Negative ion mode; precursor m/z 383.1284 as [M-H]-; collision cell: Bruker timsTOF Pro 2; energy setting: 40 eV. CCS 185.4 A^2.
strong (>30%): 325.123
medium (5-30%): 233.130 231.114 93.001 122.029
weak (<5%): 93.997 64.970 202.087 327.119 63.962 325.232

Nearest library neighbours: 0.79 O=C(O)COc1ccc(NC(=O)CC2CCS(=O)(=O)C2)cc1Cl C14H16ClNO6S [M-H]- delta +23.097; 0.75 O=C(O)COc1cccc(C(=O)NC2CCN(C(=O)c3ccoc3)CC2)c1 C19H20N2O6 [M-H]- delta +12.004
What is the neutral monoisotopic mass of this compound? 384.1355
Formulas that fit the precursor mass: C17H24N2O6S (+0.4 ppm), C11H23ClFN8O2P (+0.7 ppm), C10H21F5N6O2S (-2.6 ppm), C17H21FN2O7 (+6.2 ppm); 128 CHNOPSFCl formulas within 10 ppm
Write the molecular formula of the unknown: C17H24N2O6S
What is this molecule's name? 2-{3-[4-(N-methylethanesulfonamido)piperidine-1-carbonyl]phenoxy}acetic acid
Can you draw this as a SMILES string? CCS(=O)(=O)N(C)C1CCN(C(=O)c2cccc(OCC(=O)O)c2)CC1
